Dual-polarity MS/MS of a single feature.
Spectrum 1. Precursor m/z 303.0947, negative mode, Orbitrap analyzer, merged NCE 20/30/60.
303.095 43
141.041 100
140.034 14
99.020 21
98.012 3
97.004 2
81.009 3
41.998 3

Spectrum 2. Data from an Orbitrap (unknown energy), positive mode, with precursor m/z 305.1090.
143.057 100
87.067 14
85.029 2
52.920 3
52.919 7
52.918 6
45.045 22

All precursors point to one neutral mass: 304.1020 from 303.0947 as [M-H]-, 304.1017 from 305.1090 as [M+H]+.
Formula	C10H16N4O7
Fragments	from the [M+H]+ precursor, 143.057 C4H7N4O2+
Smiles	Nc1nc(=O)c(OC2OC(CO)C(O)C(O)C2O)c(N)[nH]1
Name	Vicine
Reported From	Vicia faba, Momordica charantia, Vicia narbonensis, among others
